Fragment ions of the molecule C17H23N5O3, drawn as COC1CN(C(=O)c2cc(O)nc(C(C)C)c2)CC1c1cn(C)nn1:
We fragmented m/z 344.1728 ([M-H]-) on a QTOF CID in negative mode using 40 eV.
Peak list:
strong (>30%): 203.0832 [C11H11N2O2-] 231.1140 [C13H15N2O2-] 268.1097
medium (5-30%): 135.0686 [C6H7N4-] 136.0771 [C8H10NO-] 147.0201 [C7H3N2O2-] 160.0767 [C10H10NO-] 190.0751 229.0985 [C13H13N2O2-] 235.1088 [C12H15N2O3-] 270.1250 300.1357
Collision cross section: 198.0
